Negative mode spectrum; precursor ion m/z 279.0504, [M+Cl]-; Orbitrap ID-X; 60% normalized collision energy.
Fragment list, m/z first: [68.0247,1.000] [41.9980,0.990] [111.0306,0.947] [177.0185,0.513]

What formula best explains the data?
C8H12N4O5
Annotated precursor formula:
C8H12ClN4O5-
Diagnostic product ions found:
41.9980 = cyanate
Identified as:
ribavirin
Write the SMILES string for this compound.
NC(=O)c1ncn(C2OC(CO)C(O)C2O)n1
